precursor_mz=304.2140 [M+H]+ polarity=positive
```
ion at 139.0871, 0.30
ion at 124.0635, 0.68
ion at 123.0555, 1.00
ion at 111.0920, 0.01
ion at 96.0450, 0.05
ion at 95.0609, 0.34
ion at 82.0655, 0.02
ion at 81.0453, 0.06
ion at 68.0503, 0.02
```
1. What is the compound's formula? C16H25N5O
2. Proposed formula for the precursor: C16H26N5O+
3. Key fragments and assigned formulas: 139.0871 C7H11N2O+, 123.0555 C6H7N2O+, 96.0450 C5H6NO+, 95.0609 C5H7N2+, 81.0453 C4H5N2+
4. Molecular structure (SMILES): COc1c(CN2CCCC(n3cc(C)cn3)C2)c(C)nn1C
5. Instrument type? Bruker timsTOF Pro 2
6. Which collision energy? 60 eV
7. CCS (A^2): 173.1
